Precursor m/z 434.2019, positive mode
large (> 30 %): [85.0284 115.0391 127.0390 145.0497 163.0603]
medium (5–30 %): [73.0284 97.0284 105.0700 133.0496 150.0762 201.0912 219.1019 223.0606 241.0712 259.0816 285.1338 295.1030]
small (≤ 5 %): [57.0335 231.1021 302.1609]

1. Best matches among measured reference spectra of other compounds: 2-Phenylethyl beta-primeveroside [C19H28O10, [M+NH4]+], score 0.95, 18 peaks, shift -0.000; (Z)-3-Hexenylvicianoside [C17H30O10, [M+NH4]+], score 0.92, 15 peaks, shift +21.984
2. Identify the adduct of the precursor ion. [M+NH4]+
3. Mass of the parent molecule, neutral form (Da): 416.1682
4. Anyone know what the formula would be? C19H28O10
5. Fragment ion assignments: 163.0603 C6H11O5+, 145.0497 C6H9O4+, 127.0390 C6H7O3+, 115.0391 C5H7O3+, 85.0284 C4H5O2+
6. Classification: Organooxygen compounds / Carbohydrates and carbohydrate conjugates
7. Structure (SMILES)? OCC1OC(OCCc2ccccc2)C(OC2OCC(O)C(O)C2O)C(O)C1O
8. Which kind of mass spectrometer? Orbitrap ID-X
9. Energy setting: 20% (normalized)
